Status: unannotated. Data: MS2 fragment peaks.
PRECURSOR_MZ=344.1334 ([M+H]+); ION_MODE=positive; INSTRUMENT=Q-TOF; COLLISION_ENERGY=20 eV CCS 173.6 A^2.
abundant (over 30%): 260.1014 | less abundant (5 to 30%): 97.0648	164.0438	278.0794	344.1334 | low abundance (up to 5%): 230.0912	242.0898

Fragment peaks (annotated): 260.1014 C11H13F3N3O+, 164.0438 C5H5F3N3+, 97.0648 C6H9O+
Precursor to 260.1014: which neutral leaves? C3H4N2O
Which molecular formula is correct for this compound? C14H16F3N5O2
Structure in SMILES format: Cc1noc(C(Nc2nccc(C(F)(F)F)n2)C2CCOCC2)n1
